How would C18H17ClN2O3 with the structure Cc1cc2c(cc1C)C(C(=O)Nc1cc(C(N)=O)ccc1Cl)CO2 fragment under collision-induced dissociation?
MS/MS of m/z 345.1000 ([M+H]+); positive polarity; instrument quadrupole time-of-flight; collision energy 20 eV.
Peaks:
147.0808 100 C10H11O+
328.0739 53 C18H15ClNO3+
171.0323 15 C7H8ClN2O+
345.1005 10 C18H18ClN2O3+
119.0857 4 C9H11+
292.0966 3 C18H14NO3+
Ion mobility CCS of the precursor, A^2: 187.2
